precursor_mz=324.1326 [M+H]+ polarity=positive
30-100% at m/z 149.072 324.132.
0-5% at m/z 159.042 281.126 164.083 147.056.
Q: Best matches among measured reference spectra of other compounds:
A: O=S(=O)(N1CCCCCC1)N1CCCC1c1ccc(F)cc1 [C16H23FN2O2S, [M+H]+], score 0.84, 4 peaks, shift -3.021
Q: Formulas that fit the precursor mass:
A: C11H22FN5OS2 (+1.1 ppm), C16H16F3N3O (+2.4 ppm), C14H21F3NO2P (-2.7 ppm); 42 CHNOPSFCl formulas within 10 ppm
Q: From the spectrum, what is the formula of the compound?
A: C16H16F3N3O
Q: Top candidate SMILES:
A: O=C(NCc1ccc(C(F)(F)F)cc1)c1[nH]nc2c1CCCC2
Q: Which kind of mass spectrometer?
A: Bruker timsTOF Pro 2
Q: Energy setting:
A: 20 eV
Q: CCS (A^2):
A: 176.3
